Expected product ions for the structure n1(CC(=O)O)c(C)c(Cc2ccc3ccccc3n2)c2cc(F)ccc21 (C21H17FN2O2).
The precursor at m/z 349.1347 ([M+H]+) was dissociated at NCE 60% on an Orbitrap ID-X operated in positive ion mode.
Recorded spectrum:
(115.054, 10)  (130.065, 2)  (142.065, 14)  (143.073, 7)  (148.056, 25)  (150.071, 4)  (156.081, 6)  (160.076, 15)  (161.063, 4)  (162.071, 100)  (170.027, 8)  (178.066, 39)  (206.061, 8)  (220.077, 2)
